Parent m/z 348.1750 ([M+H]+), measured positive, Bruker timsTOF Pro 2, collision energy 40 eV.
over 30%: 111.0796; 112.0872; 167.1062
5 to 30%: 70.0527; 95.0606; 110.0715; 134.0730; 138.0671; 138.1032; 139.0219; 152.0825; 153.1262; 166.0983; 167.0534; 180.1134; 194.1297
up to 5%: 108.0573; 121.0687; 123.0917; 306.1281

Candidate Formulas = C18H25N3O2S (+2.8 ppm), C16H27FNO4P (+4.5 ppm), C11H22FN9OS (+7.3 ppm), C14H29Cl2F2N3 (-8.5 ppm); 50 CHNOPSFCl formulas within 10 ppm
Formula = C18H25N3O2S
Smiles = COc1ccc(SC(C)C(=O)Nc2c(C)nn(C(C)C)c2C)cc1
Name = N-[3,5-dimethyl-1-(propan-2-yl)-1H-pyrazol-4-yl]-2-[(4-methoxyphenyl)sulfanyl]propanamide
